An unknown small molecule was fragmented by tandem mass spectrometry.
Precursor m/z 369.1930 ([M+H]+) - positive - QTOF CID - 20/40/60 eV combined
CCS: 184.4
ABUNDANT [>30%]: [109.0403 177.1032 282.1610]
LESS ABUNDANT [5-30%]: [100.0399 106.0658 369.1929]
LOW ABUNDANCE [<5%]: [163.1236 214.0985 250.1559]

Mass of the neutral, [M+H]+ basis: 369.1930 - 1.0073 = 368.1857 Da
Tolerance 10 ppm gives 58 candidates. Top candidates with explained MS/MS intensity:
C20H24N4O3 +2.4 ppm, 100%
C14H25N8O2P +5.2 ppm, 100%
C13H21FN10O2 +6.6 ppm, 100%
Rather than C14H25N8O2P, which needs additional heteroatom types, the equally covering C20H24N4O3 is selected (+2.4 ppm, RDBE 11).
MS2 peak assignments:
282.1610 C17H20N3O+, loss of C3H5NO2
177.1032 C10H13N2O+, loss of C10H12N2O2
109.0403 C5H5N2O+, loss of C15H20N2O2
106.0658 C7H8N+, loss of C13H17N3O3
100.0399 C4H6NO2+, loss of C16H19N3O
Possible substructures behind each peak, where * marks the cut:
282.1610 *Cc1ccc(NC(=O)c2cnn(C3CCCC3)c2C)cc1
177.1032 *C(=O)c1cnn(C2CCCC2)c1C
109.0403 *C(=O)c1cnn(*)c1C
106.0658 *Cc1ccc(N*)cc1
Structure: Cc1c(C(=O)Nc2ccc(CN3CCOC3=O)cc2)cnn1C1CCCC1 (C20H24N4O3).
